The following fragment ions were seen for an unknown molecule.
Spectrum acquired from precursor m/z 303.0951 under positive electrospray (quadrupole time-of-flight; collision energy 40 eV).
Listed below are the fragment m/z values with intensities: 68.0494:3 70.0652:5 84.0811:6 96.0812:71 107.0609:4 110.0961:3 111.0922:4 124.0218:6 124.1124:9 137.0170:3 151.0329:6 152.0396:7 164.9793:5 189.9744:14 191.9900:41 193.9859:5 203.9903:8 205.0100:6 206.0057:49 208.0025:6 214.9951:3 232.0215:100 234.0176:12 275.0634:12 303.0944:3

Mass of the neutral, [M+H]+ basis: 303.0951 - 1.0073 = 302.0878 Da
Tolerance 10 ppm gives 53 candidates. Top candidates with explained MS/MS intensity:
C11H15F5N2S +0.7 ppm, 90%
C11H18N4O2S2 +2.3 ppm, 94%
C8H14ClF3N6O +2.8 ppm, 92%
C7H14F3N6O2P +3.4 ppm, 89%
C10H20ClFN2O3S +3.7 ppm, 90%
Parsimony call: C11H18N4O2S2 (+2.3 ppm, RDBE 5) beats C8H14ClF3N6O, which covers the fragments equally but needs more heteroatom kinds.
Explaining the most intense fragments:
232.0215 C7H10N3O2S2+, loss of pyrrolidine (C4H9N)
206.0057 C5H8N3O2S2+, loss of C6H11N
191.9900 C4H6N3O2S2+, loss of C7H13N
189.9744 C4H4N3O2S2+, loss of C7H15N
96.0812 C6H10N+, loss of C5H9N3O2S2
Rough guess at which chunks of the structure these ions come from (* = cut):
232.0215 *C1CCN(c2ncc(S(N)(=O)=O)s2)C1
The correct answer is 2-{[1,3'-bipyrrolidin]-1'-yl}-1,3-thiazole-5-sulfonamide, C11H18N4O2S2, SMILES NS(=O)(=O)c1cnc(N2CCC(N3CCCC3)C2)s1.
Be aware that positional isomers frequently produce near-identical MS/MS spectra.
